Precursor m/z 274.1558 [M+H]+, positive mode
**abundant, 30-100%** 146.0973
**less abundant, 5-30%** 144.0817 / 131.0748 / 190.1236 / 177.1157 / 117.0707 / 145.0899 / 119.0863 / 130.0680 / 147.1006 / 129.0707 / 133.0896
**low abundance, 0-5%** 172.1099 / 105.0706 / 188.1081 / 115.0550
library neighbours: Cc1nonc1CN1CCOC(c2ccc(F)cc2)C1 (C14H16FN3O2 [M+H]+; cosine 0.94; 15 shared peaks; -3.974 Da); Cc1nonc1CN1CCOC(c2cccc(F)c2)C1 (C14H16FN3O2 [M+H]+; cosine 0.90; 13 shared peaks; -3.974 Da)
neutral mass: 273.1477
candidate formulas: C7H21ClFN7O (+1.9 ppm), C15H19N3O2 (+2.9 ppm), C14H24ClNO2 (-3.8 ppm), C12H23ClF3N (+5.2 ppm), C10H20ClN7 (+6.0 ppm); 13 CHNOPSFCl formulas within 10 ppm
formula: C15H19N3O2
fragments: 190.1236 C12H16NO+, 177.1157 C11H15NO+, 146.0973 C10H12N+, 144.0817 C10H10N+, 131.0748 C9H9N+
groups: tertiary amine; benzene ring; morpholine
smiles: Cc1ccccc1C1CN(Cc2nonc2C)CCO1
instrument: Bruker timsTOF Pro 2
collision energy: 40 eV
